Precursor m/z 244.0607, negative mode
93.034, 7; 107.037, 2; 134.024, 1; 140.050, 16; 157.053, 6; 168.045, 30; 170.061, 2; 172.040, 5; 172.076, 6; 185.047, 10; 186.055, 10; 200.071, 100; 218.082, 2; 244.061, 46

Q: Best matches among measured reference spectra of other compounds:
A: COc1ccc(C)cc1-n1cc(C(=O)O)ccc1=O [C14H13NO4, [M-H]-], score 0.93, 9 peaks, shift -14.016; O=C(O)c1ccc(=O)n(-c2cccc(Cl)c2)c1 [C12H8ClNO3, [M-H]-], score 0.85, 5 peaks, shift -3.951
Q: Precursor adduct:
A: [M-H]-
Q: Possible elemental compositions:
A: C14H12FNS (+2.2 ppm), C13H11NO4 (-3.4 ppm), C5H13ClFN5O3 (-4.6 ppm), C6H16FN3O2S2 (+4.8 ppm); 8 CHNOPSFCl formulas within 5 ppm
Q: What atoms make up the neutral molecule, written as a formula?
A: C13H11NO4
Q: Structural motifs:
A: carboxylic acid, methoxy, benzene ring, pyridine
Q: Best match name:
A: 1-(2-methoxyphenyl)-6-oxo-1,6-dihydropyridine-3-carboxylic acid
Q: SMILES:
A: c1cccc(OC)c1-n1cc(C(=O)O)ccc1=O
Q: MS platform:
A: Orbitrap ID-X
Q: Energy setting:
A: NCE 15%
